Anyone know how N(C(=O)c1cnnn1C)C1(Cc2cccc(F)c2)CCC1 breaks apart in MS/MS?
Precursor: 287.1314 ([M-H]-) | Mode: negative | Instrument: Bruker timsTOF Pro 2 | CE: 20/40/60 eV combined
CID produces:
82.0401 23
109.0451 46
177.0777 19
259.0994 20
287.1312 100
Ion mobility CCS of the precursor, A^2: 187.0
